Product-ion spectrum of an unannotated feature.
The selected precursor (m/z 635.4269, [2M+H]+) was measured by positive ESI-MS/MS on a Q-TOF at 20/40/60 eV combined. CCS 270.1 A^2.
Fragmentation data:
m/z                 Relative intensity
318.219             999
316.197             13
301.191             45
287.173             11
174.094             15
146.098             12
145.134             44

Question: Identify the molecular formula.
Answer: C18H27N3O2
Question: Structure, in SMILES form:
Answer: CN(C)CC1CN(C(=O)Cc2cccc3c2CCNC3)CCO1
